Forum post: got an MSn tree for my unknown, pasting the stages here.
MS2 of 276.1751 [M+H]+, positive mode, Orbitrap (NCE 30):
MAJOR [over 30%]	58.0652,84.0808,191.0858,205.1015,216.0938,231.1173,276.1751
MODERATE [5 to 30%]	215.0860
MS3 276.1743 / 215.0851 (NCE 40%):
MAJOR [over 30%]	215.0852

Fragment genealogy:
C20H22N+, minus C3H11N gives C17H11+
Q: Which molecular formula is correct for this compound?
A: C20H21N
Q: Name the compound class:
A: Benzenoids > Dibenzocycloheptenes
Q: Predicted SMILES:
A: CN(C)CCC=C1c2ccccc2C=Cc2ccccc21
Q: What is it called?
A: cyclobenzaprine
